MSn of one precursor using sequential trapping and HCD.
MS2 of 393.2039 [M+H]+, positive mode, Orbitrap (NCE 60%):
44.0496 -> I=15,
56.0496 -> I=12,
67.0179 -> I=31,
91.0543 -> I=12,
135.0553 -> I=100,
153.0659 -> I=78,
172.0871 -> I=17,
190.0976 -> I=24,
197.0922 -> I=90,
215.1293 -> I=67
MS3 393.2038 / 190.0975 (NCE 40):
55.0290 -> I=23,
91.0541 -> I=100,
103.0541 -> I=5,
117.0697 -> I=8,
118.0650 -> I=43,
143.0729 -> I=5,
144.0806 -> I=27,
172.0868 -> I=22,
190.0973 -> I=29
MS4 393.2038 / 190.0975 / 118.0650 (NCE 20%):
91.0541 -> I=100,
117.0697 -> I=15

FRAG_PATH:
C21H25N6O2+, minus C11H13N3O gives C10H12N3O+, minus C2H4N2O gives C8H8N+
1. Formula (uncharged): C21H24N6O2
2. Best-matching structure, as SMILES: CC1Cc2c(C(=O)N3CCn4c(Cc5ccccc5)nnc4C3)n[nH]c2C(C)O1
